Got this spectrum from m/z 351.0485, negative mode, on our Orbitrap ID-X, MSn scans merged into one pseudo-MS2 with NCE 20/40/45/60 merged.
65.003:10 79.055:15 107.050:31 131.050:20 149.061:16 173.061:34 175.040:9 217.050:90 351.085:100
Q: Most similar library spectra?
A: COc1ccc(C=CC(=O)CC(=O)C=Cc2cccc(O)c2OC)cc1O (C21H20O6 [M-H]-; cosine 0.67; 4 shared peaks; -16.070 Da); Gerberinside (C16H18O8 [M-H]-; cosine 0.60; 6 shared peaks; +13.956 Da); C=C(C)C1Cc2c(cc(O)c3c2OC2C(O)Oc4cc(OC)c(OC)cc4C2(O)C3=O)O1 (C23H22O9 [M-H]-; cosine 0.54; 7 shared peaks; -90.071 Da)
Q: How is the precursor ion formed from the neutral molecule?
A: [M+Cl]-
Q: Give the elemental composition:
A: C13H16O9
Q: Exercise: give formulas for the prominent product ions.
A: 175.040 C10H7O3-, 65.003 C4HO-
Q: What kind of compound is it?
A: Benzene and substituted derivatives / Benzoic acids and derivatives
Q: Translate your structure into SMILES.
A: O=C(OC1COC(CO)C(O)C1O)c1cc(O)c(O)c(O)c1
Q: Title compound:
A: Ginnalin C
Q: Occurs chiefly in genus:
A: Acer
